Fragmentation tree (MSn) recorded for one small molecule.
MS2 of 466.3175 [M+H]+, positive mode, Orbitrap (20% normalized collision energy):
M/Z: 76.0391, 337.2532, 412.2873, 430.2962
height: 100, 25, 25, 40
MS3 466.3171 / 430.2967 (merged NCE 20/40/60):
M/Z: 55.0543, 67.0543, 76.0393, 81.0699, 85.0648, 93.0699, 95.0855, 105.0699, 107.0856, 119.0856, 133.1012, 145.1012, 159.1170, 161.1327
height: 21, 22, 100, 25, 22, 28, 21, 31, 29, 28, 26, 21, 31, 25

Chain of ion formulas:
C26H44NO6+, minus H4O2 gives C26H40NO4+
formula: C26H43NO6
class: Lipids and lipid-like molecules / Steroids and steroid derivatives
smiles: CC(CCC(=O)NCC(=O)O)C1CCC2C3C(O)C(O)C4CC(O)CCC4(C)C3CCC12C
name: Gly-beta-MCA
